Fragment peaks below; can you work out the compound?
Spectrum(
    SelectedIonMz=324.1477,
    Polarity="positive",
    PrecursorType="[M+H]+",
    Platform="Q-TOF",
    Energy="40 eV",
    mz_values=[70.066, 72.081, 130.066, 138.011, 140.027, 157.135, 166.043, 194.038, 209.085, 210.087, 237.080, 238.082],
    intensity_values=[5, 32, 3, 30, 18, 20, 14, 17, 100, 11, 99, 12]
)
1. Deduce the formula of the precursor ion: C16H23ClN3O2+
2. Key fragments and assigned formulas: 237.080 C12H14ClN2O+, 209.085 C11H14ClN2+, 194.038 C10H9ClNO+, 166.043 C9H9ClN+, 157.135 C8H17N2O+, 140.027 C7H7ClN+, 138.011 C7H5ClN+, 72.081 C4H10N+
3. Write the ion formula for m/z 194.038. C10H9ClNO+
4. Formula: C16H22ClN3O2
5. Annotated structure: CC(C)NC(=O)CN(C)C1CCN(c2ccccc2Cl)C1=O
